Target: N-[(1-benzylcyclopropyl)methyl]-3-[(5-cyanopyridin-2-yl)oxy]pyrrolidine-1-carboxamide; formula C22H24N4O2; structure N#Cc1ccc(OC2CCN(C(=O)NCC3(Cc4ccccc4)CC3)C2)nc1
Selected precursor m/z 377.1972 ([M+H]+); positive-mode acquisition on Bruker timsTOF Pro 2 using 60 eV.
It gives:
INTENSE [above 30% of base peak]: 70.0654 / 91.0547 / 103.0299 / 105.0703 / 115.0552 / 117.0706 / 121.0405 / 130.0783. MODERATE [5-30%]: 68.0498 / 78.0341 / 96.0445 / 103.0550 / 105.0451 / 116.0616 / 128.0620 / 129.0704 / 143.0865 / 145.1018 / 173.0722 / 216.0771.
CCS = 194.5
